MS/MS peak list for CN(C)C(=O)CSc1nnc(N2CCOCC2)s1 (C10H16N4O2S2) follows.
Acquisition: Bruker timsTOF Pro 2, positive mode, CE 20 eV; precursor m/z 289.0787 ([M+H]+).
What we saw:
289.0788 39 C10H17N4O2S2+
246.0175 105
244.0217 999 C8H10N3O2S2+
202.0105 53 C6H8N3OS2+
168.0774 64
130.0324 24
CCS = 162.4
